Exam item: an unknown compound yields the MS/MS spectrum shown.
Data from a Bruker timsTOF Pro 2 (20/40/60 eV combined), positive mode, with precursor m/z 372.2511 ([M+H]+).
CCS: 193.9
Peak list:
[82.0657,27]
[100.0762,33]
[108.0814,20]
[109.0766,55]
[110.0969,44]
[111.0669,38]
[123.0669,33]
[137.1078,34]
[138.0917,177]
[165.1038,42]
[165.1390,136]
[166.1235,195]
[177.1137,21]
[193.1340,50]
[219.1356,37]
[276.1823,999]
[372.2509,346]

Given [M+H]+, one obtains M = 372.2511 - 1.0073 = 371.2438 Da.
27 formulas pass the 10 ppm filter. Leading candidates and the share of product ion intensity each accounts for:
C19H29N7O +1.3 ppm, 100%
C19H37N3S2 +2.5 ppm, 68%
C14H29F4N7 +4.8 ppm, 55%
C18H33N3O5 +4.9 ppm, 96%
C12H34N7O4P +7.6 ppm, 55%
Best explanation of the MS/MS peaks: C19H29N7O (+1.3 ppm, RDBE 9).
Interpreting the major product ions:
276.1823 C14H22N5O+, loss of C5H8N2
219.1356 C10H15N6+, loss of C9H15NO
166.1235 C10H16NO+, loss of C9H14N6
165.1390 C10H17N2+, loss of C9H13N5O
165.1038 C9H13N2O+, loss of C10H17N5
138.0917 C8H12NO+, loss of C11H18N6
111.0669 C4H7N4+, loss of C15H23N3O
110.0969 C7H12N+, loss of C12H18N6O
109.0766 C6H9N2+, loss of C13H21N5O
Bond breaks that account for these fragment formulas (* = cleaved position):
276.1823 *Cc1nnc(N2CCC(N3CCCCC3=O)CC2)n1C
166.1235 *CCC(CC*)N1CCCCC1=O
109.0766 *Cn1nc(C)cc1C
Note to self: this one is Cc1cc(C)n(Cc2nnc(N3CCC(N4CCCCC4=O)CC3)n2C)n1, C19H29N7O.
